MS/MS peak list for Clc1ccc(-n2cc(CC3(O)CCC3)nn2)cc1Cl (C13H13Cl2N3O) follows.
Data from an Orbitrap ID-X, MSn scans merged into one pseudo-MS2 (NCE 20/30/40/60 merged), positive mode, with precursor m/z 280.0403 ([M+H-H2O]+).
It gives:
171.9714 <100%>
108.9838 <79%> (C6H2Cl+)
280.0405 <62%> (C13H12Cl2N3+)
172.9667 <60%>
224.0028 <57%>
74.0150 <32%> (C6H2+)
216.0574 <22%>
81.0695 <19%>
